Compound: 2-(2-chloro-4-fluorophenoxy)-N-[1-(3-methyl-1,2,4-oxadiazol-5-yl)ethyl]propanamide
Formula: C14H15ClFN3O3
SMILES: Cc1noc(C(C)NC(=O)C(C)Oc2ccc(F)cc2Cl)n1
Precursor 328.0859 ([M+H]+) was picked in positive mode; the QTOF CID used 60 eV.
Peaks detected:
strong (>30%): 109.0452 [C7H6F+] 128.9910 [C6H3ClF+] 138.0483
medium (5-30%): 83.0291 [C5H4F+] 89.0386 108.9846 111.0244 [C6H4FO+] 112.0319 116.9903 [C5H3ClF+] 125.0152 [C7H6Cl+] 173.0171 [C8H7ClFO+]
